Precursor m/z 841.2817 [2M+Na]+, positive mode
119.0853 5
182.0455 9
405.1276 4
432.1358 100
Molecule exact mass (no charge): 409.1460. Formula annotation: C22H23N3O3S. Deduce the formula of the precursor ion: C44H46N6NaO6S2+. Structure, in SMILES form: O=S(=O)(Cc1ccccc1)N1CCC2(CC1)CC2c1nnc(-c2ccccc2)o1. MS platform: Bruker timsTOF Pro 2. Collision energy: 60 eV. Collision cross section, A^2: 282.9.
